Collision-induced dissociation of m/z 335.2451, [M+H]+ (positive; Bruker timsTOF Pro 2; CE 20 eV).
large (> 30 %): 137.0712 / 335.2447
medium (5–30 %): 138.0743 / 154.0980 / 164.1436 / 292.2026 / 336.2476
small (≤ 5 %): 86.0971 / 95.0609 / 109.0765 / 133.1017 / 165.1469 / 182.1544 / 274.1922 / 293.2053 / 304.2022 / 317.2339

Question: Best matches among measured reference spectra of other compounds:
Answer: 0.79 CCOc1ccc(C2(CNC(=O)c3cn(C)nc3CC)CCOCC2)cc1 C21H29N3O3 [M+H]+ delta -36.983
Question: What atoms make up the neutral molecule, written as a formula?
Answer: C18H30N4O2
Question: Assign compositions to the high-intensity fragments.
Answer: 304.2022 C17H26N3O2+; 292.2026 C16H26N3O2+; 164.1436 C11H18N+; 154.0980 C7H12N3O+; 137.0712 C7H9N2O+
Question: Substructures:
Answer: amide, alcohol, tertiary amine, pyrazole
Question: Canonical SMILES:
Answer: CC(C)C1N(C)CC12CC(O)C(NC(=O)CCc1ccn(C)n1)C2
